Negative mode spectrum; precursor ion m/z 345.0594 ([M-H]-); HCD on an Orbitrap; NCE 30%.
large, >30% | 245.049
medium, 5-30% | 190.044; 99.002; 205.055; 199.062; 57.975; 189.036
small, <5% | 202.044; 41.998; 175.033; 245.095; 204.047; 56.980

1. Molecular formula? C14H14N6OS2
2. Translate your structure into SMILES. Cc1ccc(-c2nnc(SCC(=O)Nc3nccs3)n2N)cc1
